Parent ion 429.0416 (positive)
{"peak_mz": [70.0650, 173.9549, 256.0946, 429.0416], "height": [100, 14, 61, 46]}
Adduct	[M+H]+
Formula	C18H16BrF3N2O2
Fragments	256.0946 C13H13F3NO+, 173.9549 C5H5BrNO+, 70.0650 C4H8N+
Diagnostic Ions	70.0650 = pyrrolinium (proline/pyrrolidine immonium)
Groups	amide; benzene ring; pyridine; pyrrolidine; trifluoromethyl; aryl bromide
Smiles	O=C(Cc1cccc(C(F)(F)F)c1)N1CCC(Oc2ccc(Br)cn2)C1
Instrument	Orbitrap ID-X
Collision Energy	NCE 20
